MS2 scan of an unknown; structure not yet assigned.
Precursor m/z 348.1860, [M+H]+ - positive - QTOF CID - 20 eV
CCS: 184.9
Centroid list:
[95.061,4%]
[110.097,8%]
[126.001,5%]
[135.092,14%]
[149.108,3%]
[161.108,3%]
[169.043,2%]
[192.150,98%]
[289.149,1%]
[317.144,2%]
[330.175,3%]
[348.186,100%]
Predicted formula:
C17H25N5OS
What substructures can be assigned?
amide, tertiary amine, piperidine, pyrazole
Top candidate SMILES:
Cc1nscc1C(=O)N(C)CC1CCCN(C)C1c1cnn(C)c1
